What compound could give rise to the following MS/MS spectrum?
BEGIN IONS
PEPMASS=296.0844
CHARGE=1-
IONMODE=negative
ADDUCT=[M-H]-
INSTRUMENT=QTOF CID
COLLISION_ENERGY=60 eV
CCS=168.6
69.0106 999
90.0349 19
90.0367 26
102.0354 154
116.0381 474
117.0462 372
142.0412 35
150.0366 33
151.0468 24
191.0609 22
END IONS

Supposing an [M-H]- ion, M works out to 296.0844 + 1.0073 = 297.0917 Da.
Accurate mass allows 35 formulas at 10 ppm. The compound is C16H12FN3O2 (+1.1 ppm, 12 rings plus double bonds).
The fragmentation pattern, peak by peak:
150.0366 C8H5FNO-, loss of C8H6N2O
142.0412 C8H4N3-, loss of C8H7FO2
117.0462 C7H5N2-, loss of C9H6FNO2
116.0381 C7H4N2-, loss of C9H7FNO2
102.0354 C7H4N-, loss of C9H7FN2O2
69.0106 C2HN2O-, loss of C14H10FNO
In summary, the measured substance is Cc1ccc(F)cc1NC(=O)c1cccc(-c2ncon2)c1, of composition C16H12FN3O2.
